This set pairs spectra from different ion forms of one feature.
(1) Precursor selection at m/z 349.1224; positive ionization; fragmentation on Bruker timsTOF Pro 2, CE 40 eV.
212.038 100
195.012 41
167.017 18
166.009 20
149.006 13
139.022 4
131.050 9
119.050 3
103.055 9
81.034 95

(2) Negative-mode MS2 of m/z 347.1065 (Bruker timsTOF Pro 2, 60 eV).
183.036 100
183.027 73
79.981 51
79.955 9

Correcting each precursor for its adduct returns 348.1151 from 349.1224 as [M+H]+, 348.1138 from 347.1065 as [M-H]-.
formula	C17H20N2O4S
fragments	from the [M+H]+ precursor, 212.038 C9H10NO3S+, 195.012 C9H7O3S+, 167.017 C8H7O2S+, 166.009 C8H6O2S+, 81.034 C5H5O+
smiles	Cc1cc(C)c(C(=O)N(Cc2ccco2)C2CC2)cc1S(N)(=O)=O
